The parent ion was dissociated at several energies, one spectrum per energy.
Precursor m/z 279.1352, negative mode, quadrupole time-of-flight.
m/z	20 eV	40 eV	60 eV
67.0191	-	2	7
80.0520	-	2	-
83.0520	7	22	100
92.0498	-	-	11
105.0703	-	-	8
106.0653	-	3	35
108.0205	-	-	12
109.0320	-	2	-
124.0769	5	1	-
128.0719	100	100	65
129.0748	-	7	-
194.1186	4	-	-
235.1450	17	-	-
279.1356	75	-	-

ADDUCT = [M-H]-
FRAGMENTS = 235.1450 C13H19N2O2-, 128.0719 C6H10NO2-, 106.0653 C7H8N-, 92.0498 C6H6N-
FORMULA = C14H20N2O4
SMILES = Cc1noc(C)c1C(C)C(=O)NC(C)(C(=O)O)C1CC1
